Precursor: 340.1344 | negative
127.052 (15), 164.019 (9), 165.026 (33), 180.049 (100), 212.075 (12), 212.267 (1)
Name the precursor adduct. [M-H]-
Which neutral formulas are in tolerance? C15H29ClFNS2 (+0.8 ppm), C15H23N3O4S (+2.2 ppm), C18H20ClN5 (+2.8 ppm), C13H26ClFN3O2P (-5.4 ppm), C10H21F2N7O2S (-8.4 ppm); 54 CHNOPSFCl formulas within 10 ppm
State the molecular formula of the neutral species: C15H23N3O4S
Identify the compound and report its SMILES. CCNC(=O)CNC(=O)Nc1sc(C(C)(C)C)cc1C(=O)OC
Instrument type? Bruker timsTOF Pro 2
Which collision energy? 40 eV
Collision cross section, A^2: 197.2
